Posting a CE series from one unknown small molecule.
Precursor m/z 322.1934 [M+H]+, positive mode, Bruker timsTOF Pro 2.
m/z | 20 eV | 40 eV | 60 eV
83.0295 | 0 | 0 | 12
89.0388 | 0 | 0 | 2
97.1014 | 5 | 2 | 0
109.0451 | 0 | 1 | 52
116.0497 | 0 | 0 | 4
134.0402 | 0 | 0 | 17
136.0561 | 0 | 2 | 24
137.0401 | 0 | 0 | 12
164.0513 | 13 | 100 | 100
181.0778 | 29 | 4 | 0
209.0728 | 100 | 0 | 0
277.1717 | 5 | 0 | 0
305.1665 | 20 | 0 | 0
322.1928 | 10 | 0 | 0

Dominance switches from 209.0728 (C10H10FN2O2+) to 164.0513 (C9H7FNO+) across the collision energy range.
Which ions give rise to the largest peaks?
305.1665 C17H22FN2O2+; 209.0728 C10H10FN2O2+; 181.0778 C9H10FN2O+; 164.0513 C9H7FNO+; 137.0401 C8H6FO+; 136.0561 C8H7FN+; 134.0402 C8H5FN+; 109.0451 C7H6F+
Molecular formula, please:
C17H24FN3O2
Write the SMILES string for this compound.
Cc1c(F)cc(C(N)=O)cc1NCC(=O)NC1CCCCCC1
